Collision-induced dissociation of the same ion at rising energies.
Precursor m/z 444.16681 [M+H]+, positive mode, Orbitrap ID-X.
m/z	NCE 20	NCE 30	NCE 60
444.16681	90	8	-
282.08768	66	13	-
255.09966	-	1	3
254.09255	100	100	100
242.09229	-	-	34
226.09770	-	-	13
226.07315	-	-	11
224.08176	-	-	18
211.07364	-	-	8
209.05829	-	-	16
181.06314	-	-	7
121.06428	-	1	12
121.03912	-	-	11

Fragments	254.09255 C14H12N3O2+; 242.09229 C13H12N3O2+; 226.09770 C13H12N3O+; 224.08176 C13H10N3O+; 209.05829 C12H7N3O+; 121.06428 C8H9O+
Formula	C24H21N5O4
Name	5-{[3-(3-ETHOXYPHENYL)-1,2,4-OXADIAZOL-5-YL]METHYL}-2-(3-METHOXYPHENYL)-4H,5H-PYRAZOLO[1,5-A]PYRAZIN-4-ONE
Smiles	CCOc1cccc(-c2noc(Cn3ccn4nc(-c5cccc(OC)c5)cc4c3=O)n2)c1
